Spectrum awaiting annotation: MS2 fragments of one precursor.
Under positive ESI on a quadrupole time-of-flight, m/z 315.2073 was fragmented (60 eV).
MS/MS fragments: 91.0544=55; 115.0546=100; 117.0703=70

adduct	[M+H]+
formula	C19H26N2O2
smiles	O=C(N1CCCC1)C1(O)CCCN(CC=Cc2ccccc2)C1
